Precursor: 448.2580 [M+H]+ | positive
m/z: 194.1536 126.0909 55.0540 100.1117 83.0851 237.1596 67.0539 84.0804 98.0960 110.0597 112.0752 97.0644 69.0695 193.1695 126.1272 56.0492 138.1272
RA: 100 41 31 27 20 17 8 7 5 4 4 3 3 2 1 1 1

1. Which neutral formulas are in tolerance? C17H39F2N5O2S2 (-1.3 ppm), C24H43Cl2NS (+3.1 ppm), C27H33N3O3 (-3.3 ppm), C17H36F3N5O3S (+3.6 ppm); 44 CHNOPSFCl formulas within 5 ppm
2. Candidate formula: C27H33N3O3
3. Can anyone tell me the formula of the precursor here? C27H34N3O3+
4. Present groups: amide; urea; benzene ring; piperidine
5. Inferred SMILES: CC1CCN(C(=O)C2CCN(C(=O)Nc3cccc(-c4ccc5c(c4)CCO5)c3)CC2)CC1
6. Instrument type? Orbitrap ID-X
7. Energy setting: NCE 60
